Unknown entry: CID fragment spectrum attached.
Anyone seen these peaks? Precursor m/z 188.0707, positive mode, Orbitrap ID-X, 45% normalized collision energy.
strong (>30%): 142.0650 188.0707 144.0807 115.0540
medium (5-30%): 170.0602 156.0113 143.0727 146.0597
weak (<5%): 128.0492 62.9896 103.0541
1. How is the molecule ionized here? [M+H]+
2. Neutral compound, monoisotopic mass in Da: 187.0633
3. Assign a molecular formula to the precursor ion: C11H10NO2+
4. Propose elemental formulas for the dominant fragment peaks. 170.0602 C11H8NO+, 146.0597 C9H8NO+, 144.0807 C10H10N+, 143.0727 C10H9N+, 142.0650 C10H8N+, 128.0492 C9H6N+
5. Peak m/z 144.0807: C10H10N+
6. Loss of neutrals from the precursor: H2O (water) to 170.0602; CO2 (carbon dioxide) to 144.0807; CH2O2 (formic acid (or H2O + CO)) to 142.0650
7. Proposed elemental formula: C11H9NO2
8. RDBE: 8
9. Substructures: carboxylic acid, benzene ring, pyridine
10. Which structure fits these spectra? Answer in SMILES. Cc1nc2ccccc2cc1C(=O)O
11. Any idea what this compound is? 2-Methylquinoline-3-carboxylic acid
